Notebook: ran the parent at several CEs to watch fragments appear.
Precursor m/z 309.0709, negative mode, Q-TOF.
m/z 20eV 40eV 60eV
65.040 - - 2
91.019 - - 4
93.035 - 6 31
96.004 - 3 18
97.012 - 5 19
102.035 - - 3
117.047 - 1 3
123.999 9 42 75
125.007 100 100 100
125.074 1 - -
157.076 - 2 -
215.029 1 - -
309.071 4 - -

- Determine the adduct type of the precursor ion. [M-H]-
- Which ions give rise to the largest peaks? 125.007 C6H5OS-, 123.999 C6H4OS-, 97.012 C5H5S-, 96.004 C5H4S-, 93.035 C6H5O-
- Identify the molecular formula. C17H14N2O2S
- Output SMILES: N#Cc1ccc(N2CCC(Sc3ccccc3O)C2=O)cc1
